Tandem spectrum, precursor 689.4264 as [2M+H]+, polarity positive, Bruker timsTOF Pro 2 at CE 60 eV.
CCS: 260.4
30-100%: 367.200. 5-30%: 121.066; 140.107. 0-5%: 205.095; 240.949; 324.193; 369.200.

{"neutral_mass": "344.2100", "formula": "C20H28N2O3", "rdbe": "8", "groups": "urea; benzene ring; pyrrolidine", "smiles": "c1cc(OC(C)C)ccc1C(C)NC(=O)N1CC2C3CCC(O3)C2C1"}
